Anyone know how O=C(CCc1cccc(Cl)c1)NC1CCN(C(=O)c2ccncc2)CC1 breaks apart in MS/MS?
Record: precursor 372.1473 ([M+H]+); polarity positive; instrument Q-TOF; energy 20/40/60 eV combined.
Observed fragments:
strong (>30%): 372.148 [C20H23ClN3O2+] 189.103 [C11H13N2O+] 106.029 [C6H4NO+]
medium (5-30%): 135.056 [C7H7N2O+] 80.050 [C5H6N+] 206.129 [C11H16N3O+] 139.031 [C8H8Cl+] 78.034 [C5H4N+] 79.042 [C5H5N+] 103.055 [C8H7+] 125.016 [C7H6Cl+]
Ion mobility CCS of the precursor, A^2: 186.4
